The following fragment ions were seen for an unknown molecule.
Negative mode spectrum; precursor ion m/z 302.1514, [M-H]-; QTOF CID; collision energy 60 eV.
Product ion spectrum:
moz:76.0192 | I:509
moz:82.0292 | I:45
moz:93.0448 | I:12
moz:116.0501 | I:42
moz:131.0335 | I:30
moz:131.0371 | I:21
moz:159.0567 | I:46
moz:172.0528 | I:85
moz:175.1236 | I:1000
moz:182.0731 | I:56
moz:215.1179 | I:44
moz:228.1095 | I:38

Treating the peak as [M-H]- leaves a neutral of 302.1514 + 1.0073 = 303.1587 Da.
Only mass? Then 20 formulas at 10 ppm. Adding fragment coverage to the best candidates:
C16H21N3O3 +1.3 ppm, 98%
C10H22N7O2P +4.7 ppm, 96%
C9H18FN9O2 +6.4 ppm, 98%
Rather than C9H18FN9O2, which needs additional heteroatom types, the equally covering C16H21N3O3 is selected (+1.3 ppm, RDBE 8).
How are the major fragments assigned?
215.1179 C13H15N2O-, loss of C3H5NO2
182.0731 C11H8N3-, loss of C5H12O3
175.1236 C11H15N2-, loss of C5H5NO3
172.0528 C9H6N3O-, loss of C7H14O2
159.0567 C9H7N2O-, loss of C7H13NO2
116.0501 C8H6N-, loss of C8H14N2O3
82.0292 C4H4NO-, loss of C12H16N2O2
76.0192 C5H2N-, loss of C11H18N2O3
Cleaved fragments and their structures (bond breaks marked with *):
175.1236 *c1ccc(N2CCCCCC2)nc1
159.0567 *c1ccc(C(=O)NC2(*)CC2)cn1
76.0192 *c1ccc(*)nc1
Annotation: C(=O)(NC1(C(=O)O)CC1)c1ccc(N2CCCCCC2)nc1, C16H21N3O3
